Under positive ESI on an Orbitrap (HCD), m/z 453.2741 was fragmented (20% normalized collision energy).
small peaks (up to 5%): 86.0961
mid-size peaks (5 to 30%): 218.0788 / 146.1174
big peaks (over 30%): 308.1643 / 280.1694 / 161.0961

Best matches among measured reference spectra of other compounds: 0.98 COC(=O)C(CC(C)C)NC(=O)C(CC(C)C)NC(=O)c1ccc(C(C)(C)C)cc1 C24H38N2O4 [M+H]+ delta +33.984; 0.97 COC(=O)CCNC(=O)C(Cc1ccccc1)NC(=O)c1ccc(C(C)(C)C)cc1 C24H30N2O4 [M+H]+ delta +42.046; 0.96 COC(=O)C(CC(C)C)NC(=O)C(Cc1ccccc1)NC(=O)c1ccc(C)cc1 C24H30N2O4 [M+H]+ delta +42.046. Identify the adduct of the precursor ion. [M+H]+. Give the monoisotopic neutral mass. 452.2675. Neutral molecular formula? C27H36N2O4. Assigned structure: COC(=O)C(CC(C)C)NC(=O)C(Cc1ccccc1)NC(=O)c1ccc(C(C)(C)C)cc1.
